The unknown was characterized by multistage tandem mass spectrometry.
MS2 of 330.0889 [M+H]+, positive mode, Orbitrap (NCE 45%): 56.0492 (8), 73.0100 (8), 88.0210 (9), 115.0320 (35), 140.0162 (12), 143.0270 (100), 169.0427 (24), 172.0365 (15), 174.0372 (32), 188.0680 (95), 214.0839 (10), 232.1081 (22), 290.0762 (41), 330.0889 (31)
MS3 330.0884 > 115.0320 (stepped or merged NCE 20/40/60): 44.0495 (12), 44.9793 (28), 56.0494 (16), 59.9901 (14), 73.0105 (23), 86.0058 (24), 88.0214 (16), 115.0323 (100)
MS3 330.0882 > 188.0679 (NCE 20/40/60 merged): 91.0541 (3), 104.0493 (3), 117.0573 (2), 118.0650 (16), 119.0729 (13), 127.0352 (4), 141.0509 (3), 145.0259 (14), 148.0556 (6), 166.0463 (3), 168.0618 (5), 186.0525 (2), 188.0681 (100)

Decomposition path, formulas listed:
C14H15F3N3OS+ -(C10H8F3NO)-> C4H7N2S+
C14H15F3N3OS+ -(C5H6N2OS)-> C9H9F3N+
Give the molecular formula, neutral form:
C14H14F3N3OS
Putative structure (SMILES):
FC(F)(F)c1cccc(N2CCN(C3=NC(=O)CS3)CC2)c1
